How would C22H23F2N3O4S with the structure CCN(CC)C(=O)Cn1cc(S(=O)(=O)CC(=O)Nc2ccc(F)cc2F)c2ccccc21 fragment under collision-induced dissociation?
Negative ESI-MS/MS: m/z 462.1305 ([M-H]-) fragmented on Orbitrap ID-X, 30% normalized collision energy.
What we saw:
(63.9618; 0.062) <O2S->; (78.9853; 0.967) <CH3O2S->; (142.0654; 0.420); (192.0115; 0.284); (194.0273; 0.071); (206.0270; 0.025); (207.0349; 0.217); (208.0427; 0.153); (279.0799; 0.066) <C13H15N2O3S->; (307.1111; 1.000) <C15H19N2O3S->; (333.0906; 0.036) <C16H17N2O4S->
